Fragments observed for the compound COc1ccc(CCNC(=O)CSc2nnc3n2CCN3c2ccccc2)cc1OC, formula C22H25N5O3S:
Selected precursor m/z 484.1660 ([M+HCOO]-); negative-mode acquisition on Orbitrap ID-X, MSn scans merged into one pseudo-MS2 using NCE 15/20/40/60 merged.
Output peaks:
(44.9976) 47
(57.9755) 30 = CNS-
(117.0459) 45
(185.0832) 3 = C10H9N4-
(216.0474) 100 = C10H8N4S-
(217.0555) 3 = C10H9N4S-
(274.0766) 3 = C12H12N5OS-
(438.1604) 24 = C22H24N5O3S-
